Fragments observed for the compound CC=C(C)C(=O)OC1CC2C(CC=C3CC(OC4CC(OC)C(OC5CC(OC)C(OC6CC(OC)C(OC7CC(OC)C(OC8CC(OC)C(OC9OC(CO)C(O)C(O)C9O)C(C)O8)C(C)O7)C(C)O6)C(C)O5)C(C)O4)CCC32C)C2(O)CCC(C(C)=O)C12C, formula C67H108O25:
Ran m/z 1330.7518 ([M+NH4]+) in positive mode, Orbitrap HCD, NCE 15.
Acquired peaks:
97.0645:100
225.1123:100
113.0595:79
145.0858:56
275.1130:45
95.0489:39
306.1925:25
289.1655:24
